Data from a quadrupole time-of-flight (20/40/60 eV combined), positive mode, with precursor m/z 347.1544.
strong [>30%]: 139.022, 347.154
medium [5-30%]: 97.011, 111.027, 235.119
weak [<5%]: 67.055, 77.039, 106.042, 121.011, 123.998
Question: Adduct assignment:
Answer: [M+H]+
Question: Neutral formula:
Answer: C17H22N4O2S
Question: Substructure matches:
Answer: amide; methoxy; aniline nitrogen; thiophene; pyrimidine
Question: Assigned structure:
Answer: CCc1ccsc1C(=O)N1CCCN(c2nccc(OC)n2)CC1
Question: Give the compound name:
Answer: 1-(3-ethylthiophene-2-carbonyl)-4-(4-methoxypyrimidin-2-yl)-1,4-diazepane
